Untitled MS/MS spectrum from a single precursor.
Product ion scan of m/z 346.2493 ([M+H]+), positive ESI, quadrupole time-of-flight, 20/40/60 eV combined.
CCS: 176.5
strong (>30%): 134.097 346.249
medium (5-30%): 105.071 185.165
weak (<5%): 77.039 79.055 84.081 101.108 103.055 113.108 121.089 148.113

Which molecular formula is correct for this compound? C20H31N3O2. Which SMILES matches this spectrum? O1CCC(N2CCCN(C(=O)CNc3c(C)cccc3C)CC2)CC1.
